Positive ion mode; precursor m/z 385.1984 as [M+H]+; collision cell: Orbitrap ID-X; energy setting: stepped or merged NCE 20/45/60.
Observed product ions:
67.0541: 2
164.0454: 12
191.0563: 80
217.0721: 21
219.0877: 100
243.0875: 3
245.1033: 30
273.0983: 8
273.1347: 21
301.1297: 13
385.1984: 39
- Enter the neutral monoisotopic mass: 384.1910
- Parent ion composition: C19H25N6O3+
- MS2 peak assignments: 273.1347 C14H17N4O2+, 245.1033 C12H13N4O2+, 219.0877 C10H11N4O2+, 217.0721 C10H9N4O2+, 191.0563 C8H7N4O2+, 164.0454 C7H6N3O2+
- What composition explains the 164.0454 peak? C7H6N3O2+
- Fragment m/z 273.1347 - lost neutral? C5H8N2O
- Molecular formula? C19H24N6O3
- Equivalents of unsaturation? 11
- What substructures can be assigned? carboxylic acid; aniline nitrogen; pyridine; piperidine; imidazole
- Structural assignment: CCn1c(N2CCC(c3nc(C(C)C)no3)CC2)nc2cc(C(=O)O)cnc21
